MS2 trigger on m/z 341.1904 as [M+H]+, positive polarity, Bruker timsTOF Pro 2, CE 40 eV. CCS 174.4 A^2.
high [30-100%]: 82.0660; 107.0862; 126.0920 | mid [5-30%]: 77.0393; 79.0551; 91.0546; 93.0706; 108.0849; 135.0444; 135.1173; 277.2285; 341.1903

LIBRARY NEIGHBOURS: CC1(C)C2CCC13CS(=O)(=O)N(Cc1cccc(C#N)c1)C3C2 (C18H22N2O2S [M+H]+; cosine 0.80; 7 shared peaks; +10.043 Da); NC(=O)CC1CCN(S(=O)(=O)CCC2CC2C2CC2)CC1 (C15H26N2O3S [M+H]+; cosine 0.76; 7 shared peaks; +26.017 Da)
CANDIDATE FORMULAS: C10H28N8OS2 (+1.1 ppm), C15H22F2N6O (+2.4 ppm), C13H27F2N4O2P (-2.5 ppm), C17H28N2O3S (+3.1 ppm), C18H29O4P (+8.2 ppm); 39 CHNOPSFCl formulas within 10 ppm
FORMULA: C17H28N2O3S
PRECURSOR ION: C17H29N2O3S+
FRAGMENTS: 277.2285 C17H29N2O+, 135.1173 C10H15+, 126.0920 C7H12NO+, 107.0862 C8H11+, 93.0706 C7H9+, 91.0546 C7H7+, 82.0660 C5H8N+, 79.0551 C6H7+
GROUPS: lactam; sulfonamide
SMILES: CC1(C)C2CCC13CS(=O)(=O)N(CC1CCNC(=O)CC1)C3C2
